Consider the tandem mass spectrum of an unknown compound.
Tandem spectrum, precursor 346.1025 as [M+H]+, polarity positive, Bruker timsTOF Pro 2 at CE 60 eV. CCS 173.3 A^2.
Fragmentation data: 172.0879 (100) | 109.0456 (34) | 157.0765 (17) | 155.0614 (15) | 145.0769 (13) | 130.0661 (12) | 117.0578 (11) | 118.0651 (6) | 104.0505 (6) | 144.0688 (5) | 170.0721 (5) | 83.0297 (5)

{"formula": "C17H16FN3O2S", "smiles": "O=S(=O)(Cc1ccccc1F)NCc1ccccc1-n1ccnc1"}
